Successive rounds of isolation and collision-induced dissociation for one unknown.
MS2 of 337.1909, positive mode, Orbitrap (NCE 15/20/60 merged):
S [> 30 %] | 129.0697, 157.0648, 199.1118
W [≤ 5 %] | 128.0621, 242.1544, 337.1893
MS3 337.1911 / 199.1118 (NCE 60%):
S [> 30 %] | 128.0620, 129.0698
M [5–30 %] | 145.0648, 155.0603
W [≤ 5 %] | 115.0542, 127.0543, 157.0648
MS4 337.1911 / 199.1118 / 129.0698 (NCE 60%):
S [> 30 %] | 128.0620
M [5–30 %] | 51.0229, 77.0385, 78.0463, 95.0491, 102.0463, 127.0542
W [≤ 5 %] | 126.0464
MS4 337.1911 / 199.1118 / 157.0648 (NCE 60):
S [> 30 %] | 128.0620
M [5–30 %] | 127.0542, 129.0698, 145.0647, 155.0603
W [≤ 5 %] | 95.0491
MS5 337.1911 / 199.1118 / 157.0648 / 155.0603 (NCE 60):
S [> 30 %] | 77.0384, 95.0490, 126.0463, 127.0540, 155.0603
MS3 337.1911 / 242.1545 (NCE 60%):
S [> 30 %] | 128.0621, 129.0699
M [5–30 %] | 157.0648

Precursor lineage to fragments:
C21H25N2O2+, minus C7H10N2O gives C14H15O+, minus C4H6O gives C10H9+
C21H25N2O2+, minus C7H10N2O gives C14H15O+, minus C3H6 gives C11H9O+
C21H25N2O2+, minus C5H5NO gives C16H20NO+
Give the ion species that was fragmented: [M+H]+. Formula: C21H24N2O2. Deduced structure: CC(C)Oc1ccc2ccccc2c1CNCCOc1ccccn1.
